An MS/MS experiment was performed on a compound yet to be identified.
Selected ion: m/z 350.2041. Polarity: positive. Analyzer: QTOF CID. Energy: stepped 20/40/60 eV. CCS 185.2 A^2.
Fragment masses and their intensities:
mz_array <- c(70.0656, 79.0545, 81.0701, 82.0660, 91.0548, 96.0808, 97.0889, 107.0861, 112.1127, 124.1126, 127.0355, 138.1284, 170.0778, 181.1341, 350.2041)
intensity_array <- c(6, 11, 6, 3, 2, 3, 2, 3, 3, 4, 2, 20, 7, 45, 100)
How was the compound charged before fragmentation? [M+H]+. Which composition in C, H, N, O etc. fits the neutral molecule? C19H25F2N3O. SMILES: CN1C2CCCC1CC(NC(=O)NC1CC1c1cccc(F)c1F)C2.
